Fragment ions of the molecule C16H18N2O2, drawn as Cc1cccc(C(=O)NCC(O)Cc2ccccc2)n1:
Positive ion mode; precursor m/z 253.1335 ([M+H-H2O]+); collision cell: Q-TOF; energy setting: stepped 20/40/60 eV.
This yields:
Major [>30%]: m/z 117.070 [C9H9+] / 115.055 [C9H7+] / 92.050 [C6H6N+] / 91.055 [C7H7+]
Moderate [5-30%]: m/z 253.135 [C16H17N2O+] / 149.072 [C8H9N2O+] / 120.045 [C7H6NO+] / 65.039
CCS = 156.1
